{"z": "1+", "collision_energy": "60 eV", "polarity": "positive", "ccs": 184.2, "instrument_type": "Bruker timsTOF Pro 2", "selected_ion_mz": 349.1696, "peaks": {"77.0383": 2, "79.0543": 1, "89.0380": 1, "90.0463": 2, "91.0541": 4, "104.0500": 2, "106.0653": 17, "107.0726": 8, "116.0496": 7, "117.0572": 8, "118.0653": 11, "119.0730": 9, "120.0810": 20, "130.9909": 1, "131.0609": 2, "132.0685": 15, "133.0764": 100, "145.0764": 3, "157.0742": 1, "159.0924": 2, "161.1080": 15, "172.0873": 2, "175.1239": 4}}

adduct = [M+H]+
formula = C17H24N4O2S
smiles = CC(C)N1Cc2cccc(NS(=O)(=O)c3cn(C(C)C)cn3)c2C1
